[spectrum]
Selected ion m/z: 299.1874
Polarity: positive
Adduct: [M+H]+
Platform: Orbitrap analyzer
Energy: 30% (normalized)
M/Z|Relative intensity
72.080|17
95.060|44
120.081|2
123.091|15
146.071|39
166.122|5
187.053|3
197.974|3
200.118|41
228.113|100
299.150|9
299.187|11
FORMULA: C17H22N4O
PRECURSOR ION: C17H23N4O+
SMILES: Cc1ccc(C#N)c(N2CCC(C(=O)N3CCCC3)CC2)n1
